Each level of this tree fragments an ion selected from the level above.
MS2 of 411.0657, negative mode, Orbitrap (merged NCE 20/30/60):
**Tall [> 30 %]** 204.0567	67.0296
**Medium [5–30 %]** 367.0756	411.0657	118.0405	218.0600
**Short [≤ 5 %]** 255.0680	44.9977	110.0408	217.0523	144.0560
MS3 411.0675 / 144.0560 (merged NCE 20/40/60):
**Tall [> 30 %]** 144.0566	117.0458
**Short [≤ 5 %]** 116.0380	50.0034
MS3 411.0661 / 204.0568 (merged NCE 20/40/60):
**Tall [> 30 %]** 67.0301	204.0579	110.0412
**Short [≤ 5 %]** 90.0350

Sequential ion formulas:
C20H13ClFN4O3-, minus C7H7ClFNO3 gives C13H6N3-
adduct: [M-H]-
formula: C20H14ClFN4O3
name: 7-(4-CHLOROPHENYL)-3-[(4-FLUOROPHENYL)CARBAMOYL]-4H,7H-PYRAZOLO[1,5-A]PYRIMIDINE-5-CARBOXYLIC ACID
smiles: O=C(O)C1=CC(c2ccc(Cl)cc2)n2ncc(C(=O)Nc3ccc(F)cc3)c2N1
